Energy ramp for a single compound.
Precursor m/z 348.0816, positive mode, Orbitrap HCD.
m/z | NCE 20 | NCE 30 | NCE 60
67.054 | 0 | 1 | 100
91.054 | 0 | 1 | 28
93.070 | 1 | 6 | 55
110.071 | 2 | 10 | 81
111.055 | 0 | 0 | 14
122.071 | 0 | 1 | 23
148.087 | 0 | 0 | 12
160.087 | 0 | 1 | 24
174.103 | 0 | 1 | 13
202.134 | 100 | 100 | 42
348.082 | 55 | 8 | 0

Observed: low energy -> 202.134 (C12H16N3+) base peak; high energy -> 67.054 (C5H7+) base peak.
Which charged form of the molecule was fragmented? [M+H]+. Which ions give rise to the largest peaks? 202.134 C12H16N3+, 174.103 C10H12N3+, 160.087 C9H10N3+, 148.087 C8H10N3+, 122.071 C6H8N3+, 110.071 C5H8N3+, 93.070 C7H9+, 91.054 C7H7+. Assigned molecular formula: C15H18BrN5. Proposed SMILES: Cc1cncc(N2C3CCC2CC(n2cc(Br)cn2)C3)n1.
